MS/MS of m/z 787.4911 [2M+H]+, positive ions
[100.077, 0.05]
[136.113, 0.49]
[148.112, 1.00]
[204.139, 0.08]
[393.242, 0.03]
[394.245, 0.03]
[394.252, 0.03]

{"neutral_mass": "393.2416", "formula": "C24H31N3O2", "fragments": "204.139 C13H18NO+, 148.112 C10H14N+, 136.113 C9H14N+", "smiles": "CCCNc1ccc(CNC(=O)N2CCCC3OC(c4ccccc4)CC32)cc1", "instrument": "Bruker timsTOF Pro 2", "collision_energy": "40 eV", "ccs": "275.1"}
